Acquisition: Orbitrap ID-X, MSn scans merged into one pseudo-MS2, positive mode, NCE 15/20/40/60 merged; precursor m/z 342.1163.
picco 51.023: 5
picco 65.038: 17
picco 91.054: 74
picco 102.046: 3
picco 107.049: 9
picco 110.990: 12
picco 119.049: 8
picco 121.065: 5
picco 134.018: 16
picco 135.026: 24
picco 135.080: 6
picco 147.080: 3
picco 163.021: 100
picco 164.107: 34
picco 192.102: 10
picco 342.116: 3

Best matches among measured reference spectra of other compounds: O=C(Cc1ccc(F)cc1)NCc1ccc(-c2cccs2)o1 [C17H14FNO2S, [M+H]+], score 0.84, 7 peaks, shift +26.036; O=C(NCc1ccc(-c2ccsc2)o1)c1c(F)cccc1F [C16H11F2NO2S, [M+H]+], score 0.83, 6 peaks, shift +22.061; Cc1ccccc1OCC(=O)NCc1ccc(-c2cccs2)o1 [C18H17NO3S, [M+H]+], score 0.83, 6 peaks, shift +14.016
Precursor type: [M+H]+
Uncharged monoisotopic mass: 341.1086
Formulas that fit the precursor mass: C19H19NO3S (+1.3 ppm), C19H17ClFN3 (-1.4 ppm), C11H20F5NO3S (+1.8 ppm), C14H26Cl2NO2P (+3.5 ppm); 32 CHNOPSFCl formulas within 5 ppm
Formula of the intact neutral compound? C19H19NO3S
What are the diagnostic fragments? 107.049 = hydroxybenzyl, 91.054 = benzyl/tropylium
Propose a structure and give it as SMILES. CCOc1ccc(CC(=O)NCc2cc(-c3ccco3)cs2)cc1
